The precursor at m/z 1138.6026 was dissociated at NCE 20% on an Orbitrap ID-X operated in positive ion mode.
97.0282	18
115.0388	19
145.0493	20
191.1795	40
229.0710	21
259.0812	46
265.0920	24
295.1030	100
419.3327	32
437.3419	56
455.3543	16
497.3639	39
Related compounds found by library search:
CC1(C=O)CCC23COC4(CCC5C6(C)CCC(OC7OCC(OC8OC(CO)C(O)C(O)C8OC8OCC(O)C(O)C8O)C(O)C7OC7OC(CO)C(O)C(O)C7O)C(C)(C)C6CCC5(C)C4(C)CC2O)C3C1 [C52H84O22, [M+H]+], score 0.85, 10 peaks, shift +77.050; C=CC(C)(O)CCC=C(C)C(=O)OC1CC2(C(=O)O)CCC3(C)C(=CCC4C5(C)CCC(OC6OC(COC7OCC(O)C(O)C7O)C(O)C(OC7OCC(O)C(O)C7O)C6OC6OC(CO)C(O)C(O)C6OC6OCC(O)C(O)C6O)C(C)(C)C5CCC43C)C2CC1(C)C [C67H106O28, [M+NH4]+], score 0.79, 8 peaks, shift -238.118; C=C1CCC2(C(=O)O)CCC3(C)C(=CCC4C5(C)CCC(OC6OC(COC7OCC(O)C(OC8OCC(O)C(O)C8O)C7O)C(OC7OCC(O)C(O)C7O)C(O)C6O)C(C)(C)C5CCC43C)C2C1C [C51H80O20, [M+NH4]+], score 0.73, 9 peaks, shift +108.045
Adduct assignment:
[M+NH4]+
Suggest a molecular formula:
C54H88O24
What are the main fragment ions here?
497.3639 C32H49O4+; 295.1030 C11H19O9+; 259.0812 C11H15O7+
So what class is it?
Lipids and lipid-like molecules > Prenol lipids > Triterpenoids
What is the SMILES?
CC(=O)OC1CC(C)(C)CC2C13C(O)CC1(C)C4(C)CCC5C(C)(C)C(OC6OCC(OC7OC(CO)C(O)C(O)C7OC7OCC(O)C(O)C7O)C(O)C6OC6OC(CO)C(O)C(O)C6O)CCC5(C)C4CCC21OC3O
What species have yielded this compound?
Anagallis arvensis
